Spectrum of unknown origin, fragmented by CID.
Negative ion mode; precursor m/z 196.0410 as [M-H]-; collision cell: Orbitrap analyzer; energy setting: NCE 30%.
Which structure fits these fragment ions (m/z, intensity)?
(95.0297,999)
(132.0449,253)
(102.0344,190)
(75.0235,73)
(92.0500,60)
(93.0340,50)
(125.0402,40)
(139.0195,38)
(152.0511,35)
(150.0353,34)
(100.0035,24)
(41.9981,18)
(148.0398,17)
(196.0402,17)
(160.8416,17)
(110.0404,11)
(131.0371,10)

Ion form [M-H]-; neutral M computed as 196.0410 + 1.0073 = 197.0483.
Neutral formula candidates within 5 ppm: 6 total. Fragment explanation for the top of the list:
C4H9ClFN5O +1.6 ppm, 35%
C7H10F3NS -1.7 ppm, 58%
C6H13Cl2N3 -1.9 ppm, 1%
C9H8FNO3 -2.8 ppm, 99%
C12H7NO2 +3.0 ppm, 36%
Peak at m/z 132.0449: consistent with C8H6NO- from C9H8FNO3, impossible for C7H10F3NS.
In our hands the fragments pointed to C9H8FNO3: -2.8 ppm, RDBE 6.
Going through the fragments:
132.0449 C8H6NO-, loss of CHFO2
102.0344 C7H4N-, loss of C2H3FO3
95.0297 C6H4F-, loss of C3H3NO3
92.0500 C6H6N-, loss of C3HFO3
75.0235 C6H3-, loss of C3H4FNO3
Substructures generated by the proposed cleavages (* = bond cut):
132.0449 *CNC(=O)c1ccccc1*
95.0297 *c1ccccc1F
75.0235 *c1ccccc1*
Result: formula C9H8FNO3, SMILES c1ccc(F)c(C(=O)NCC(=O)O)c1
